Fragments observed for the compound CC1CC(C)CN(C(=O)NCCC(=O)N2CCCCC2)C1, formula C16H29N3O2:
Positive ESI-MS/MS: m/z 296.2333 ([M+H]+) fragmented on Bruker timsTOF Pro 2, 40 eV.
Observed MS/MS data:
ABUNDANT [>30%]	86.098 [C5H12N+] 114.129 [C7H16N+] 140.108 [C8H14NO+] 183.114 [C9H15N2O2+]
LESS ABUNDANT [5-30%]	97.102 [C7H13+] 112.077 [C6H10NO+] 112.113 [C7H14N+]
LOW ABUNDANCE [<5%]	84.082 [C5H10N+] 98.098 [C6H12N+] 211.145 [C11H19N2O2+]
